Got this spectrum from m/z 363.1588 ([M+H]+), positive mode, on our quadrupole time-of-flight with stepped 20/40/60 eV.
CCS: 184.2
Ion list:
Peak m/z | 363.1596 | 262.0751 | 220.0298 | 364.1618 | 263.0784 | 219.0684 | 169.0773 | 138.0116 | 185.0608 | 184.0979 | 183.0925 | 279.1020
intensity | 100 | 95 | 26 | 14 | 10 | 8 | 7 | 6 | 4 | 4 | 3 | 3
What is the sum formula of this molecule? C18H23ClN4O2. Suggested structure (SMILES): N(C(=O)NC1(C)CCOC1)c1cnn(-c2ccccc2Cl)c1C(C)C.
